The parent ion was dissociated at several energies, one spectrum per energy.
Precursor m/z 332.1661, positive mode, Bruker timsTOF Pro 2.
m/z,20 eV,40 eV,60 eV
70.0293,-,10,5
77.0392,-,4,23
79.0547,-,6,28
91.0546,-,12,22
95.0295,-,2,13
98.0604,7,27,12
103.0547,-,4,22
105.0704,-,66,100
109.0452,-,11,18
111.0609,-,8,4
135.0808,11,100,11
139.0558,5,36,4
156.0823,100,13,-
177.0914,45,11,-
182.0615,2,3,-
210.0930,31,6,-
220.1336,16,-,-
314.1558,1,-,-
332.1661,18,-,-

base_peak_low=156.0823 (C8H11FNO+); base_peak_high=105.0704 (C8H9+)
- Which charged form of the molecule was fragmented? [M+H]+
- Interpreted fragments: 220.1336 C13H18NO2+, 210.0930 C11H13FNO2+, 177.0914 C11H13O2+, 156.0823 C8H11FNO+, 139.0558 C8H8FO+, 135.0808 C9H11O+, 109.0452 C7H6F+, 105.0704 C8H9+
- Proposed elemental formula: C19H22FNO3
- Substance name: 3-(2,5-dimethylphenoxy)-N-[2-(2-fluorophenoxy)ethyl]propanamide
- Enter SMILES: c1ccc(F)c(OCCNC(=O)CCOc2cc(C)ccc2C)c1
